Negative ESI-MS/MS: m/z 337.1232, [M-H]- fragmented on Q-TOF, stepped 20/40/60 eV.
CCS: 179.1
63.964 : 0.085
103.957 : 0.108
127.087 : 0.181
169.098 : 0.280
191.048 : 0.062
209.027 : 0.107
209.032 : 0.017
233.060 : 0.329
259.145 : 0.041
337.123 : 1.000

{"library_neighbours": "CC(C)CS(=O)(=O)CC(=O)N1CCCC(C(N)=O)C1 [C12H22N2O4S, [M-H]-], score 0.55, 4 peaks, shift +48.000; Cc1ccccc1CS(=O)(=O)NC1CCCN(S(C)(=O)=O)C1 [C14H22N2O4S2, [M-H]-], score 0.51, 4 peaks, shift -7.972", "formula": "C16H22N2O4S", "fragments": "233.060 C8H13N2O4S-, 209.027 C10H9O3S-, 169.098 C8H13N2O2-, 127.087 C6H11N2O-, 103.957 C2O3S-", "smiles": "Cc1ccccc1CS(=O)(=O)CC(=O)N1CCC(C(N)=O)CC1"}
